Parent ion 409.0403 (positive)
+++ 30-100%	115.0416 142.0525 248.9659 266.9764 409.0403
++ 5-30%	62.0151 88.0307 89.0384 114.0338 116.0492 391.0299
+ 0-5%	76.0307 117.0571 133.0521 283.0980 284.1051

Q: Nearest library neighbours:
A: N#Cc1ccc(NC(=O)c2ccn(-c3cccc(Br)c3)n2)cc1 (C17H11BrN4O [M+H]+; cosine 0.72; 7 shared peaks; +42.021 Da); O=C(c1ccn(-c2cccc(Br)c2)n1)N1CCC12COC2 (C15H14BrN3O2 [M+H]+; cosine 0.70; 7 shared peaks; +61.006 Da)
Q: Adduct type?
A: [M+H]+
Q: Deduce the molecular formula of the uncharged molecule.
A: C18H13BrN6O
Q: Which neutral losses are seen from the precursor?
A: H2O (water) to 391.0299
Q: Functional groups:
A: amide; benzene ring; pyridine; pyrazole; aryl bromide
Q: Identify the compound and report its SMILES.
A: O=C(Nc1cn[nH]c1-c1ccccn1)c1ccn(-c2ccc(Br)cc2)n1
Q: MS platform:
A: Orbitrap ID-X, MSn scans merged into one pseudo-MS2
Q: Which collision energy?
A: stepped or merged NCE 20/40/45/60
